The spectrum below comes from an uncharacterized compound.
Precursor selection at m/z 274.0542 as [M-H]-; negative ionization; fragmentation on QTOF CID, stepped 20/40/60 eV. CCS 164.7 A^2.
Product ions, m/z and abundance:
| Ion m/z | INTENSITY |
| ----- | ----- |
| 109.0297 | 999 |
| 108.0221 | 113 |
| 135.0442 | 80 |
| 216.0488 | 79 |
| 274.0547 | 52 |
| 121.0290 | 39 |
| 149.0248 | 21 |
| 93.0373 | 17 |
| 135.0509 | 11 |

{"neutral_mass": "275.0616", "precursor_ion": "C14H12NO3S-", "fragments": "135.0442 C8H7O2-; 109.0297 C6H5O2-; 108.0221 C6H4O2-", "formula": "C14H13NO3S", "smiles": "O=C(NCc1cccs1)C1COc2ccccc2O1"}
